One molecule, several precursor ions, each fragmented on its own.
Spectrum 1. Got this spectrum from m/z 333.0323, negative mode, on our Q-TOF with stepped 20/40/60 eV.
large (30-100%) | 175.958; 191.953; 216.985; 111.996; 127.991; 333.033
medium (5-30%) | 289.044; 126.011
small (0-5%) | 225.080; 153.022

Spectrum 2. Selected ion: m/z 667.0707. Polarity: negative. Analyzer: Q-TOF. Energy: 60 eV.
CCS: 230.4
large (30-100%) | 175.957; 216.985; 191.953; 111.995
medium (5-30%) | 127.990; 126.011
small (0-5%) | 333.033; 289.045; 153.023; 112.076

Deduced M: 334.0396 from 333.0323 as [M-H]-, 334.0390 from 667.0707 as [2M-H]-.
{"formula": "C12H15ClN2O5S", "fragments": "from the [2M-H]- precursor, 175.957 C5H3ClNO2S-, 111.995 C5H3ClN-", "smiles": "CC1(C)CN(S(=O)(=O)c2cncc(Cl)c2)C(C(=O)O)CO1"}
